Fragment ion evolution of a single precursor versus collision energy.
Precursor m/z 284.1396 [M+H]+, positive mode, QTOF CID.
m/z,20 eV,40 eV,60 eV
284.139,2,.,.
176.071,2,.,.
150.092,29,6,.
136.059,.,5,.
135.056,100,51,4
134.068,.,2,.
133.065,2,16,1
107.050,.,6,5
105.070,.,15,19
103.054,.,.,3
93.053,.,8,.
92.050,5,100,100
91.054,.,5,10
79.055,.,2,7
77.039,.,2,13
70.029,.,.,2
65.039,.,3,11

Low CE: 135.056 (C7H7N2O+) most intense. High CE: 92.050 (C6H6N+) most intense.
{"formula": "C16H17N3O2", "smiles": "O=C(NCc1ccccn1)N1CCOc2ccccc2C1"}
